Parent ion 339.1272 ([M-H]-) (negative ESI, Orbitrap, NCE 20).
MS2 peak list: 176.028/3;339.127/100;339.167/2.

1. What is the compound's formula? C18H20N4OS
2. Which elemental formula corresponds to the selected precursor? C18H19N4OS-
3. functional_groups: amide; pyridine; thiazole
4. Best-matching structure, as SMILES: CC(C)CC(C(=O)Nc1nc(-c2cccnc2)cs1)n1cccc1
